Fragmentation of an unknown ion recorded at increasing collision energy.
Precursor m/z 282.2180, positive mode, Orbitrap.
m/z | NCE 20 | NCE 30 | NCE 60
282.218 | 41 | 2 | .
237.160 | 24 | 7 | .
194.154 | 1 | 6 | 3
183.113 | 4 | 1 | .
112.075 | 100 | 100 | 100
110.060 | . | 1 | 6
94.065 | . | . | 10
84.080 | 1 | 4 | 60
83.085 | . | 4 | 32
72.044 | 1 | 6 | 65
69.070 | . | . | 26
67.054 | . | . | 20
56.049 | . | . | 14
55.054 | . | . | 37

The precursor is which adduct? [M+H]+. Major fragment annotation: 237.160 C13H21N2O2+; 112.075 C6H10NO+; 94.065 C6H8N+; 84.080 C5H10N+; 83.085 C6H11+; 72.044 C3H6NO+; 69.070 C5H9+; 67.054 C5H7+. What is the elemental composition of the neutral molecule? C15H27N3O2. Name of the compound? N4-cyclohexyl-N1,N1-dimethylpiperidine-1,4-dicarboxamide. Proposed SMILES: CN(C)C(=O)N1CCC(C(=O)NC2CCCCC2)CC1.
